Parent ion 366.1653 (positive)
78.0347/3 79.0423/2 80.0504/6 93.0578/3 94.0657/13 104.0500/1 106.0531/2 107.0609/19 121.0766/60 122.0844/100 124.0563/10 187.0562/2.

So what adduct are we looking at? [M+H]+. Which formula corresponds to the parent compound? C18H24FN3O2S. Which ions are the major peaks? 124.0563 C7H7FN+; 107.0609 C6H7N2+. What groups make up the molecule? aniline nitrogen, sulfonamide, benzene ring, pyridine, aryl fluoride. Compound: 6-(dimethylamino)-N-(2,2-dimethylpropyl)-N-(4-fluorophenyl)pyridine-3-sulfonamide. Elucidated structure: CN(C)c1ccc(S(=O)(=O)N(CC(C)(C)C)c2ccc(F)cc2)cn1. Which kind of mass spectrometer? Bruker timsTOF Pro 2. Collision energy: 60 eV. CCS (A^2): 188.7.
